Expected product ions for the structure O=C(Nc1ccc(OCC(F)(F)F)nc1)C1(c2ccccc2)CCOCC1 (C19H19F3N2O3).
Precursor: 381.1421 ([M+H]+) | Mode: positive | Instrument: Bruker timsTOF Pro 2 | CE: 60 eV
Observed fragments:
143.086 <23> <C11H11+> | 131.086 <65> <C10H11+> | 128.063 <29> <C10H8+> | 117.070 <32> <C9H9+> | 110.048 <49> <C5H6N2O+> | 105.070 <38> <C8H9+> | 103.054 <45> <C8H7+> | 91.054 <100> <C7H7+>
CCS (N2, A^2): 192.1
